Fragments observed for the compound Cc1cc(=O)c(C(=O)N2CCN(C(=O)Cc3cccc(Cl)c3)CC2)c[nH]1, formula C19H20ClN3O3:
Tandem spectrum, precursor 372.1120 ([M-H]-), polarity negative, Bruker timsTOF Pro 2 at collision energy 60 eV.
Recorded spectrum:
107.0380 (311), 108.0460 (799, C6H6NO-), 135.0328 (87), 136.0402 (57, C7H6NO2-), 165.0667 (207, C8H9N2O2-), 177.0667 (130, C9H9N2O2-), 218.0939 (119, C11H12N3O2-), 220.1100 (999, C11H14N3O2-)
